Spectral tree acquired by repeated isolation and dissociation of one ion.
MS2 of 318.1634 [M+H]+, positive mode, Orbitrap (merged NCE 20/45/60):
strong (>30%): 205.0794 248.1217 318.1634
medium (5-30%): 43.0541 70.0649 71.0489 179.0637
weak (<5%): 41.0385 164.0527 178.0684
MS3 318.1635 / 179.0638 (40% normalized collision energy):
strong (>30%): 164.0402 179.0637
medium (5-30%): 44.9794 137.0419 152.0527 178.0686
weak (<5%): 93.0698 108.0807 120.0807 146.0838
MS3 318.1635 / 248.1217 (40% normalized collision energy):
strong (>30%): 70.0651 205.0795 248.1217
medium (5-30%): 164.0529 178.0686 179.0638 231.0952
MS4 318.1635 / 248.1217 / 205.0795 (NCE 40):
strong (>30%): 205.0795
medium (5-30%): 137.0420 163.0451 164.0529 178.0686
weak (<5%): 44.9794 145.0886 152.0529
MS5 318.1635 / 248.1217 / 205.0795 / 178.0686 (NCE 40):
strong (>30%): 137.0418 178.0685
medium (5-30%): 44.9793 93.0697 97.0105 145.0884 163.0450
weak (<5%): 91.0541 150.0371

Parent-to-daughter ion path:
C17H24N3OS+, minus C8H13NO gives C9H11N2S+
C17H24N3OS+, minus C4H6O gives C13H18N3S+, minus C2H5N gives C11H13N2S+, minus CHN gives C10H12NS+
Q: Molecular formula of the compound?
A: C17H23N3OS
Q: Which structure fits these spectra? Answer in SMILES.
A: c1c(C)cc2nc(N3CCN(C(=O)CCC)CC3)sc2c1C
